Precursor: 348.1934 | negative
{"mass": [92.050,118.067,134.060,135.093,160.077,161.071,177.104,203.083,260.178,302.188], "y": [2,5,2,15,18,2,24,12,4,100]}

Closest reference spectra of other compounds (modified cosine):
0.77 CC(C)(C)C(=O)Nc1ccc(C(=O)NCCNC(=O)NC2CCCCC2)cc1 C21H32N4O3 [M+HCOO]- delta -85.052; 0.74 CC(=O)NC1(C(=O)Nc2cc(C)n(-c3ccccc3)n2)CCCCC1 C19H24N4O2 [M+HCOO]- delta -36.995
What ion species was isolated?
[M+HCOO]-
What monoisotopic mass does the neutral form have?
303.1947
Top-ranked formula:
C17H25N3O2
What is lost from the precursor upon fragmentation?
CH2O2 (formic acid from the adduct) to 302.188
Structure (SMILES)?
CC(=O)Nc1cccc(C(C)NC(=O)NC2CCCCC2)c1
Name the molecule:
N-(3-{1-[(cyclohexylcarbamoyl)amino]ethyl}phenyl)acetamide
MS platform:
Bruker timsTOF Pro 2
Energy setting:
stepped 20/40/60 eV
Collision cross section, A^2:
188.8
